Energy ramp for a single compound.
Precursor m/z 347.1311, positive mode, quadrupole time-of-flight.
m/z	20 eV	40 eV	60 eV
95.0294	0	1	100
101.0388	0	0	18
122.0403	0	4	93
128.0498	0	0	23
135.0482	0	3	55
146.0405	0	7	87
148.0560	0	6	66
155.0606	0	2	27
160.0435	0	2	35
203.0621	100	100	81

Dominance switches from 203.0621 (C11H8FN2O+) to 95.0294 (C6H4F+) across the collision energy range.
adduct: [M+H]+
formula: C20H15FN4O
smiles: Cc1cn(-c2ccc(F)cc2)nc1C(=O)N1CCc2ccc(C#N)cc21
